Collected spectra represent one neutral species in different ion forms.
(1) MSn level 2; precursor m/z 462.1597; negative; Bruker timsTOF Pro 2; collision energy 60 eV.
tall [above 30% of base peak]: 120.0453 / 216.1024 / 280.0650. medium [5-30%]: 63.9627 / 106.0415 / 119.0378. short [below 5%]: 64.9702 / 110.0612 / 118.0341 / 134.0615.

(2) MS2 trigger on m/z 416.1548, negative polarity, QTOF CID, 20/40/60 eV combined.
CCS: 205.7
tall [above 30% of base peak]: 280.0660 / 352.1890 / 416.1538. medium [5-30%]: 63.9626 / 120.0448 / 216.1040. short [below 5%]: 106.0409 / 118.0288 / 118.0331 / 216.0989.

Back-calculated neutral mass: 417.1615 from 462.1597 as [M+HCOO]-, 417.1621 from 416.1548 as [M-H]-.
formula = C22H27NO5S
fragments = from the [M+HCOO]- precursor, 280.0650 C13H14NO4S-; 216.1024 C13H14NO2-; 110.0612 C6H8NO-; 106.0415 C7H6O-; 63.9627 O2S-
smiles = COc1ccc(C(Cc2ccc(OC)cc2)NC(=O)CC2CCS(=O)(=O)C2)cc1
